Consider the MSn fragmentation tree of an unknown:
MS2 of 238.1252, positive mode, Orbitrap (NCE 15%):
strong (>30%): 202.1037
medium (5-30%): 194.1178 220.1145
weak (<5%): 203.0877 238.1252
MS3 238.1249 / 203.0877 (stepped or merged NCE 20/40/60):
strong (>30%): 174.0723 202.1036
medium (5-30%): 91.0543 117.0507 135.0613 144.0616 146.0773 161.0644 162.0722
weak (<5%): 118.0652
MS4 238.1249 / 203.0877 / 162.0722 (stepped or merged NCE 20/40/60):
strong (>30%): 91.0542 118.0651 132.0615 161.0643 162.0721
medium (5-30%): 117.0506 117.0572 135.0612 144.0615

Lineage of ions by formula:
C11H17BNO4+, minus H5NO gives C11H12BO3+
Which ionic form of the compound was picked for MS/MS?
[M+H]+
Assigned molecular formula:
C11H16BNO4
Connectivity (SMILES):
NCC1OB(O)c2c(OCCCO)cccc21
Identity:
Epetraborole
